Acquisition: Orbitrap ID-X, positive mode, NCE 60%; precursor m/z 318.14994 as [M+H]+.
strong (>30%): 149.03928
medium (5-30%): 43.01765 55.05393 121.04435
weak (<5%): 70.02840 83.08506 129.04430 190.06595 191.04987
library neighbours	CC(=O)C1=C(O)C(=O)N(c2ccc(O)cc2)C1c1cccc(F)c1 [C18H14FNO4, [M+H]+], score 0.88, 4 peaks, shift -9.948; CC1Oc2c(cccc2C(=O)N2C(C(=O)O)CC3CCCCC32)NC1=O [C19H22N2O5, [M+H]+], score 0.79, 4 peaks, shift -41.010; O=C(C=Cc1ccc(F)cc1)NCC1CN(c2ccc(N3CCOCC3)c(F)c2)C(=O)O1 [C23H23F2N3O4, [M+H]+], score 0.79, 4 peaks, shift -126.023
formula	C18H20FNO3
fragments	191.04987 C11H8FO2+, 149.03928 C9H6FO+, 121.04435 C8H6F+, 55.05393 C4H7+, 43.01765 C2H3O+
smiles	CC(=O)C1=C(O)C(=O)N(C2CCCCC2)C1c1ccc(F)cc1
